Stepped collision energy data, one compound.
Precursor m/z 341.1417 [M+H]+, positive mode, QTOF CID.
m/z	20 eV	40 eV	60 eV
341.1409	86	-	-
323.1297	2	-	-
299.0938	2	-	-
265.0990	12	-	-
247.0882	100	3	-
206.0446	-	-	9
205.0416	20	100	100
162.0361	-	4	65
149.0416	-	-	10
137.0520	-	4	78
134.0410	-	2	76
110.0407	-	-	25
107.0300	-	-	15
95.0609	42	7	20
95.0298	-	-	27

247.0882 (C13H12FN2O2+) dominates at low energy and 205.0416 (C10H6FN2O2+) at high energy.
MS2 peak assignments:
247.0882 C13H12FN2O2+, 205.0416 C10H6FN2O2+, 162.0361 C9H5FNO+, 95.0609 C5H7N2+, 95.0298 C6H4F+
Which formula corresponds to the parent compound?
C18H17FN4O2
Structure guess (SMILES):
O=C(Nc1ccccn1)c1c(-c2ccc(F)cc2)[nH]n(C(C)C)c1=O
